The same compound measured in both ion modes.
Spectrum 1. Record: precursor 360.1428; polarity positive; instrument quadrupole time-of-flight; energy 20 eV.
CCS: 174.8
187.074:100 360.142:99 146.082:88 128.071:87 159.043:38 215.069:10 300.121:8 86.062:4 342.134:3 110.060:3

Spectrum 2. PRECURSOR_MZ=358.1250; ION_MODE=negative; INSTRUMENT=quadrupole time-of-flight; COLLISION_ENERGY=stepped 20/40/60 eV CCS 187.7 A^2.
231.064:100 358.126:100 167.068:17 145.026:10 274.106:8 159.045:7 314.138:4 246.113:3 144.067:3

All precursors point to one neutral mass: 359.1355 from 360.1428 as [M+H]+; 359.1323 from 358.1250 as [M-H]-.
Assigned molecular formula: C17H20F3NO4
What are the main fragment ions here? from the [M+H]+ precursor, 215.069 C11H10F3O+, 187.074 C10H10F3+, 159.043 C8H6F3+, 146.082 C6H12NO3+, 128.071 C6H10NO2+
Assigned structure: FC(F)(F)c1cccc(CC(C)C(=O)N2CCOC(CC(=O)O)C2)c1
